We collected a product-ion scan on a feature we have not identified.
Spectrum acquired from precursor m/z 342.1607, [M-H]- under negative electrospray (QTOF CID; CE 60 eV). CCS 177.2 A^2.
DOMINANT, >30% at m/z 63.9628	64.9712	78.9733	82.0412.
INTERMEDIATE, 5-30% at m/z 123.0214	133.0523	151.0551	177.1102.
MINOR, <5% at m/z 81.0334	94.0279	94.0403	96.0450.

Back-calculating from [M-H]-, 342.1607 + 1.0073 yields a neutral mass of 343.1680 Da.
Q: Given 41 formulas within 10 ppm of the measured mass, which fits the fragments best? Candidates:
C14H25N5O3S +0.5 ppm, 98%
C11H26FN5O4S -2.8 ppm, 97%
C12H30N3O4PS -4.3 ppm, 85%
C13H29NO7S +4.4 ppm, 85%
C14H30FNO3S2 +8.3 ppm, 84%
Selected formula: C14H25N5O3S (error +0.5 ppm, RDBE 5).
How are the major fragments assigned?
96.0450 C5H6NO-, loss of C9H18N4O2S
94.0279 C5H4NO-, loss of C9H20N4O2S
82.0412 C3H4N3-, loss of C11H20N2O3S
81.0334 C5H5O-, loss of C9H19N5O2S
78.9733 HNO2S-, loss of C14H23N4O
64.9712 HO2S-, loss of C14H23N5O
63.9628 O2S-, loss of C14H24N5O
Rough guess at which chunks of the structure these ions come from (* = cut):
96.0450 *C1CCCN(*)C1=O
94.0279 *C1CCCN(*)C1=O
78.9733 *NS(*)(=O)=O
ID: CCN(CC)S(=O)(=O)NC1CCCN(c2ccnn2CC)C1=O  FORMULA: C14H25N5O3S
